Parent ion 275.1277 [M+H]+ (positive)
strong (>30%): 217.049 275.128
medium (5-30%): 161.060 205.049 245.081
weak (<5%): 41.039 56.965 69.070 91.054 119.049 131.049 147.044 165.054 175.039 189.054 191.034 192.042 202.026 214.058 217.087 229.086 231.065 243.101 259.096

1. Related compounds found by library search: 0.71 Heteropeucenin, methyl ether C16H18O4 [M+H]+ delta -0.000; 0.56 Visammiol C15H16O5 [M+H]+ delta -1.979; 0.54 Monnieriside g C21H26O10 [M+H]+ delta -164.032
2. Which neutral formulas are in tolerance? C16H18O4 (-0.3 ppm), C8H20ClFN4O3 (-1.4 ppm), C13H19FO5 (-4.5 ppm), C9H15F5N4 (-4.6 ppm), C17H19FS (+4.6 ppm); 13 CHNOPSFCl formulas within 5 ppm
3. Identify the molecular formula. C16H18O4
4. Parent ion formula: C16H19O4+
5. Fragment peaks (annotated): 245.081 C14H13O4+, 217.049 C12H9O4+, 205.049 C11H9O4+, 161.060 C10H9O2+, 69.070 C5H9+
6. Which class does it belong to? Phenylpropanoids and polyketides > Coumarins and derivatives
7. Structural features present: methoxy, benzene ring, prenyl
8. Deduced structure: O=c1ccc2c(OC)c(CC=C(C)C)c(OC)cc2o1
9. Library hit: Toddaculin
10. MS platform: Orbitrap ID-X
11. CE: stepped or merged NCE 20/45/60
